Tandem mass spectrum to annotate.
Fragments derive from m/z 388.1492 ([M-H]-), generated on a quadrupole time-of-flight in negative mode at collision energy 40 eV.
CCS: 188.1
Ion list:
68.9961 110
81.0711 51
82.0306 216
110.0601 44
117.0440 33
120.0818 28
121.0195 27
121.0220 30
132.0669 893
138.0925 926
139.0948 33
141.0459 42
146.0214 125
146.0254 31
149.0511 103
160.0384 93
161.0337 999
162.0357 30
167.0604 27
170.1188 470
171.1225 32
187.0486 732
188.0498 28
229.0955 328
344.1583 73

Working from [M-H]-: M = 388.1492 + 1.0073 = 389.1565 Da.
Mass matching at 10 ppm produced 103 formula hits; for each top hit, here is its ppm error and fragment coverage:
C12H28FN5O4S2 -0.5 ppm, 96%
C17H22F3N3O4 +0.6 ppm, 98%
C15H27N5O3S2 +2.4 ppm, 96%
C13H24N7O5P -3.0 ppm, 97%
C15H27F3NO5P -3.6 ppm, 97%
Fragment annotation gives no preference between C17H22F3N3O4 and C13H24N7O5P; C17H22F3N3O4 is the formula (+0.6 ppm, RDBE 7).
Here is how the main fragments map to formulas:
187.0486 C8H6F3N2-, loss of C9H15NO4
170.1188 C9H16NO2-, loss of C8H5F3N2O2
161.0337 C6H4F3N2-, loss of C11H17NO4
138.0925 C8H12NO-, loss of C9H9F3N2O3
132.0669 C5H10NO3-, loss of C12H11F3N2O
Structure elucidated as COCCN(CC(=O)O)C(=O)C1CCCN(c2ncccc2C(F)(F)F)C1; its formula is C17H22F3N3O4.
